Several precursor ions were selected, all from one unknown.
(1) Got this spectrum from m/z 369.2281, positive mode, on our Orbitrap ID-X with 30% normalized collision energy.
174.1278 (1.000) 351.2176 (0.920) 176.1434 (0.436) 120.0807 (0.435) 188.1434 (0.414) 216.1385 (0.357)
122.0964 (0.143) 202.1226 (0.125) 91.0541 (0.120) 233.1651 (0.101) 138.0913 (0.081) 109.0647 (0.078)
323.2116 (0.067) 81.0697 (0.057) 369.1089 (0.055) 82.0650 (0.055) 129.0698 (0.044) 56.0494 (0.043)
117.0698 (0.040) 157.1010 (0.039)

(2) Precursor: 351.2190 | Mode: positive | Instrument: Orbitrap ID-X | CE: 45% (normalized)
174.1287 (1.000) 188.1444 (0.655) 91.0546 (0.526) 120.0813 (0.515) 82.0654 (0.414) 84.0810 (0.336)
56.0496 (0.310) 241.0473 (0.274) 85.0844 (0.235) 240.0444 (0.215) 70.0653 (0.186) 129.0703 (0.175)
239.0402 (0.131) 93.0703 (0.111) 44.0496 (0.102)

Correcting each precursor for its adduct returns 368.2208 from 369.2281 as [M+H]+; 368.2223 from 351.2190 as [M+H-H2O]+.
{"formula": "C21H28N4O2", "fragments": "from the [M+H]+ precursor, 351.2176 C21H27N4O+, 188.1434 C13H18N+, 176.1434 C12H18N+, 174.1278 C12H16N+, 120.0807 C8H10N+", "smiles": "O=C(Cn1cc(CC2(O)CCC2)nn1)N1CCC(Cc2ccccc2)CC1"}
